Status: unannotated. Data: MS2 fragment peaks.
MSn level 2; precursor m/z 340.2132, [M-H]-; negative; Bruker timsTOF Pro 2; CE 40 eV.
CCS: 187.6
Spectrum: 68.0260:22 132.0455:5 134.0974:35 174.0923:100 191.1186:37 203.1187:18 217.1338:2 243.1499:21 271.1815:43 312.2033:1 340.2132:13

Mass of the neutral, [M-H]- basis: 340.2132 + 1.0073 = 341.2205 Da
Even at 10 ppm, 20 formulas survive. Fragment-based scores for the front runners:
C14H27F4N5 +0.6 ppm, 75%
C19H27N5O -3.2 ppm, 100%
C16H28FN5O2 -6.5 ppm, 92%
C17H32N3O2P -8.0 ppm, 77%
C14H27N7O3 +8.6 ppm, 77%
We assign C19H27N5O, which fits the MS/MS peaks best (-3.2 ppm; RDBE = 9).
Fragment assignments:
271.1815 C17H23N2O-, loss of C2H3N3
243.1499 C15H19N2O-, loss of C4H7N3
203.1187 C12H15N2O-, loss of C7H11N3
191.1186 C11H15N2O-, loss of C8H11N3
174.0923 C11H12NO-, loss of C8H14N4
134.0974 C9H12N-, loss of C10H14N4O
132.0455 C8H6NO-, loss of C11H20N4
68.0260 C2H2N3-, loss of C17H24N2O
Structural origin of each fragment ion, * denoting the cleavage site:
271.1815 *CC1CCN(CC(=O)Nc2ccccc2C(C)C)CC1
191.1186 *N(*)CC(=O)Nc1ccccc1C(C)C
174.0923 *CC(=O)Nc1ccccc1C(C)C
134.0974 *Nc1ccccc1C(C)C
Answer: N-[2-(propan-2-yl)phenyl]-2-{4-[(1H-1,2,3-triazol-1-yl)methyl]piperidin-1-yl}acetamide; C19H27N5O; C(C1CCN(CC(=O)Nc2ccccc2C(C)C)CC1)n1ccnn1
